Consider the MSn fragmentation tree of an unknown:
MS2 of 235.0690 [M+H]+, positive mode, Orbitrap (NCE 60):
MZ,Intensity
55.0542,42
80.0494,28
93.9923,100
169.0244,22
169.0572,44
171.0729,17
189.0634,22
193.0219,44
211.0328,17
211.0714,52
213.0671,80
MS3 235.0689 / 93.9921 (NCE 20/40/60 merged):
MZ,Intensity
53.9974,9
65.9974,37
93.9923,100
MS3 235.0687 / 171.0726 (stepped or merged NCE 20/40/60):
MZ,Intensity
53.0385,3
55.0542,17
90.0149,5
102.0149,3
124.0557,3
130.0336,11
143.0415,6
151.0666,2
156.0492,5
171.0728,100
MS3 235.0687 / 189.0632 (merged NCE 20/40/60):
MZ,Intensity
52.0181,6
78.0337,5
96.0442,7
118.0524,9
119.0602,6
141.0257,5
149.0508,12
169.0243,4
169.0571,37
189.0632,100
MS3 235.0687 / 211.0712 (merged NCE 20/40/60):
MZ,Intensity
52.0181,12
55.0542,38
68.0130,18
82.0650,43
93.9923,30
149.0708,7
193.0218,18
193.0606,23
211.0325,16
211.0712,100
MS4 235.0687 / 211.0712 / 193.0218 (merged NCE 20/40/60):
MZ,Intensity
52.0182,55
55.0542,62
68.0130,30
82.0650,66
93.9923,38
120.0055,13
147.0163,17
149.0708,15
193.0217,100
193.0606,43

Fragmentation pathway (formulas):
C9H10F3N2O2+, minus C5H10F3N gives C4NO2+
C9H10F3N2O2+, minus CHFO2 gives C8H9F2N2+
C9H10F3N2O2+, minus CH2O2 gives C8H8F3N2+
1. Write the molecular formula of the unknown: C9H9F3N2O2
2. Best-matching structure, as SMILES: O=C(O)c1c(C(F)(F)F)nc2n1CCCC2
3. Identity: 2-(trifluoromethyl)-5H,6H,7H,8H-imidazo[1,2-a]pyridine-3-carboxylic acid
